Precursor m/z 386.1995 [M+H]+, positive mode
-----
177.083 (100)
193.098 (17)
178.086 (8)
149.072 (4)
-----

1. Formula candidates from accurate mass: C20H24FN5O2 (+2.1 ppm), C12H28FN7O4S (+3.8 ppm), C23H31NS2 (+6.3 ppm); 57 CHNOPSFCl formulas within 10 ppm
2. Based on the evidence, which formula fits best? C20H24FN5O2
3. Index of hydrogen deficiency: 11
4. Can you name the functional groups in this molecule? amide; benzene ring; imidazole; pyrazole; aryl fluoride
5. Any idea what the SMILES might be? CC1Cc2c(C(=O)NCCc3nc4c(F)cccc4n3C)nn(C)c2C(C)O1
6. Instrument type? Bruker timsTOF Pro 2
7. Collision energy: 40 eV
8. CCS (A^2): 196.1
